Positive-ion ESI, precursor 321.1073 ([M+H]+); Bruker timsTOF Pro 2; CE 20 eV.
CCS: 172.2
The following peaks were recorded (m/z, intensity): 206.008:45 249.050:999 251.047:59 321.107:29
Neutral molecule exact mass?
320.0995
Candidate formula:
C16H17FN2O2S
Major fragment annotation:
249.050 C12H10FN2OS+; 206.008 C10H5FNOS+
Contained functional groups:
amide, benzene ring, morpholine, thiazole, aryl fluoride
Molecular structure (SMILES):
CC1(C)COCCN1C(=O)c1csc(-c2ccccc2F)n1
